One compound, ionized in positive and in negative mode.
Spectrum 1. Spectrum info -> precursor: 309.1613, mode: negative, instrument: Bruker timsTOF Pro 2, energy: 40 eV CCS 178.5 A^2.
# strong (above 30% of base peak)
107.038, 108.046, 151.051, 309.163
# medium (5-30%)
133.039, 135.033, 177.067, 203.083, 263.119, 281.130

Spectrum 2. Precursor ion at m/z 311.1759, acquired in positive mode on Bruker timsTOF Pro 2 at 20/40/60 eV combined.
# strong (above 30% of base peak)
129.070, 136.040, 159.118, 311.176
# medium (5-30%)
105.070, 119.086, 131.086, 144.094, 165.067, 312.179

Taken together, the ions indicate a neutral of 310.1686 from 309.1613 as [M-H]-; 310.1686 from 311.1759 as [M+H]+.
formula	C19H22N2O2
fragments	from the [M-H]- precursor, 281.130 C17H17N2O2-, 263.119 C17H15N2O-, 151.051 C7H7N2O2-, 108.046 C6H6NO-, 107.038 C6H5NO-
smiles	N1(C(=O)c2c[nH]c(C)cc2=O)CCCC1c1cc(C)ccc1C
